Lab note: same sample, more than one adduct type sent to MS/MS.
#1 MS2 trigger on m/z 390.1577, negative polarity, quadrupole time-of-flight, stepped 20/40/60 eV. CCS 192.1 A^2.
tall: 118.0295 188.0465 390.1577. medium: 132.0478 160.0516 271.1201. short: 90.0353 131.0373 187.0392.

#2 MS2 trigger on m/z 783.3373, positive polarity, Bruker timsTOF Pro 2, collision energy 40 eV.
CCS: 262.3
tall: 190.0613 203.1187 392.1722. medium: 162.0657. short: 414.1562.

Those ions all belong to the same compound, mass 391.1650 from 390.1577 as [M-H]-, 391.1650 from 783.3373 as [2M+H]+.
Formula: C21H21N5O3
Fragments: from the [M-H]- precursor, 271.1201 C14H15N4O2-; 188.0465 C9H6N3O2-; 160.0516 C8H6N3O-; 118.0295 C7H4NO-
Smiles: Cc1[nH]c2ccnn2c(=O)c1CC(=O)N1CCC(Oc2cccc(C#N)c2)CC1
